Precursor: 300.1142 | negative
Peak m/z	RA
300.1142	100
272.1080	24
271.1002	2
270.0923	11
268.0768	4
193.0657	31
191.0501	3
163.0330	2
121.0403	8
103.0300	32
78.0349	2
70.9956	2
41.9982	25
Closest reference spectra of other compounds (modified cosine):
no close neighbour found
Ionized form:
[M-H]-
Candidate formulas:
C19H15N3O (-0.1 ppm), C11H16F5N3O (+0.4 ppm), C8H20FN5O4S (-1.7 ppm), C13H20ClF4N (-1.9 ppm), C8H18ClF2N7O (-4.9 ppm); 18 CHNOPSFCl formulas within 5 ppm
Predicted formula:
C19H15N3O
Which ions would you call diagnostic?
41.9982 = cyanate
Unsaturation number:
14
What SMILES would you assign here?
O=C(NN=Cc1ccc2c3c(cccc13)CC2)c1cccnc1
Instrument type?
Orbitrap ID-X, MSn scans merged into one pseudo-MS2
Energy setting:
merged NCE 20/40/45/60
